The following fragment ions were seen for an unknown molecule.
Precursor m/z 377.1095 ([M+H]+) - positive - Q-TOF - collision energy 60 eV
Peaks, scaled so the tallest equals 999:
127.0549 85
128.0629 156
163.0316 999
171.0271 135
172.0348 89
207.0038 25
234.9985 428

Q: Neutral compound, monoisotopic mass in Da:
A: 376.1012
Q: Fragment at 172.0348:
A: C11H8S+
Q: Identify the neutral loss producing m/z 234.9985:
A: C7H14N2O
Q: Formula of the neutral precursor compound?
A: C19H21ClN2O2S
Q: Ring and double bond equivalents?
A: 10
Q: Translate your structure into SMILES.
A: CC(=O)NC1CCN(C(=O)c2cc(C)c(-c3cccc(Cl)c3)s2)CC1
